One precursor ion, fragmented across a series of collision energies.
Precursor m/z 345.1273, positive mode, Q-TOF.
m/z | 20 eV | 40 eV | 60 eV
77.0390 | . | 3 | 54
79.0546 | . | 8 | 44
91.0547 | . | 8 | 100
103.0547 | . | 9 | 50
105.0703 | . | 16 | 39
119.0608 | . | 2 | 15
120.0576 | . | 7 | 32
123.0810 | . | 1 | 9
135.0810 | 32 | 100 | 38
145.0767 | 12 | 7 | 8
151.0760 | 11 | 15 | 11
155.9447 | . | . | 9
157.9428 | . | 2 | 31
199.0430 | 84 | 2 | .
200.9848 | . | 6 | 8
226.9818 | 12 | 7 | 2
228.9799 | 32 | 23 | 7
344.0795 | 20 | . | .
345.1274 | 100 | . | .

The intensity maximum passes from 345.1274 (C18H21N2O3S+) at low energy to 91.0547 (C7H7+) at high energy.
In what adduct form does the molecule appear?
[M+H]+
Main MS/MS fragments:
199.0430 C9H11O3S+, 145.0767 C9H9N2+, 135.0810 C9H11O+, 120.0576 C8H8O+, 119.0608 C7H7N2+, 105.0703 C8H9+, 103.0547 C8H7+, 91.0547 C7H7+
MolecularFormula:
C18H20N2O3S
Structure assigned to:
1-(4-methoxy-2,5-dimethylbenzenesulfonyl)-2-phenyl-4,5-dihydro-1H-imidazole
Structural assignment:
COc1cc(C)c(S(=O)(=O)N2CCN=C2c2ccccc2)cc1C
